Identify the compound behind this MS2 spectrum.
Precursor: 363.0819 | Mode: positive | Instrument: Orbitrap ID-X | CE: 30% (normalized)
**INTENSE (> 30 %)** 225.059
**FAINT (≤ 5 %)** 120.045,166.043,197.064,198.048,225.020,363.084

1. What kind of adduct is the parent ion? [M+H]+
2. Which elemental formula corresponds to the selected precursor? C17H14ClF2N4O+
3. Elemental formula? C17H13ClF2N4O
4. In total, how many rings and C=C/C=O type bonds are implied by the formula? 12
5. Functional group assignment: amide; benzene ring; pyridine; aryl chloride
6. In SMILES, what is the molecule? O=C(c1ccc2nnc(C(F)F)n2c1)N1CCC1c1ccc(Cl)cc1
